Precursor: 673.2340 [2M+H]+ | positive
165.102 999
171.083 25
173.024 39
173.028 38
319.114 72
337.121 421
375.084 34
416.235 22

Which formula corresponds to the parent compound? C16H20N2O4S. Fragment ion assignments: 173.028 C7H9O3S+; 165.102 C9H13N2O+. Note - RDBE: 8. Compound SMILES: CC(=O)Nc1cc(NC(=O)CC2(C(=O)O)CCSC2)ccc1C. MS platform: Bruker timsTOF Pro 2. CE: 40 eV. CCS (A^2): 258.6.
